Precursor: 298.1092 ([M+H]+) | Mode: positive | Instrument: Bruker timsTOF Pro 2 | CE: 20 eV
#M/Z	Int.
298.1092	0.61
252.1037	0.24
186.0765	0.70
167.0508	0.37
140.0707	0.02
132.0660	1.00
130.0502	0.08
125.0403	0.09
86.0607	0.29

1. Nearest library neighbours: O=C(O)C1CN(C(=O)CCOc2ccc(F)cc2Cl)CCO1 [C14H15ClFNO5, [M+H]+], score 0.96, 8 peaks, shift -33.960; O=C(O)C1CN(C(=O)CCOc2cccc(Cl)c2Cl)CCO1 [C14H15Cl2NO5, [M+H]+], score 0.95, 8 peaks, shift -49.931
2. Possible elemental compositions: C14H16FNO5 (+2.3 ppm), C9H17ClF5N3 (-4.0 ppm), C12H21F2NOS2 (-4.5 ppm), C9H16F5NO4 (+6.6 ppm); 32 CHNOPSFCl formulas within 10 ppm
3. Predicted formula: C14H16FNO5
4. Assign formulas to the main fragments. 252.1037 C13H15FNO3+, 186.0765 C8H12NO4+, 167.0508 C9H8FO2+, 132.0660 C5H10NO3+, 130.0502 C5H8NO3+, 125.0403 C7H6FO+, 86.0607 C4H8NO+
5. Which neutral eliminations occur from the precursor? CH2O2 (formic acid (or H2O + CO)) to 252.1037
6. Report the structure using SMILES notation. O=C(O)C1CN(C(=O)CCOc2ccccc2F)CCO1
